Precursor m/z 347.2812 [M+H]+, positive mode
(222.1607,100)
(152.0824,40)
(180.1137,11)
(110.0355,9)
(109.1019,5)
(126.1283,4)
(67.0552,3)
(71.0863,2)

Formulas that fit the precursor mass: C17H35FN4O2 (-1.4 ppm), C20H34N4O (+1.9 ppm), C18H39N2O2P (-2.9 ppm), C19H39ClN2O (-3.4 ppm); 9 CHNOPSFCl formulas within 10 ppm
Which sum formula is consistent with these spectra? C20H34N4O
For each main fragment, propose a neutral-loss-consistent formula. 222.1607 C12H20N3O+, 180.1137 C9H14N3O+, 152.0824 C7H10N3O+, 126.1283 C8H16N+, 109.1019 C8H13+
Functional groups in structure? urea, pyrrolidine, pyrazole
Putative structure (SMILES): C(C)(C)CCn1ncc(NC(=O)N2CCCC2C2CCC2)c1C(C)C
Instrument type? Bruker timsTOF Pro 2
CE: 40 eV
CCS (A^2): 197.2
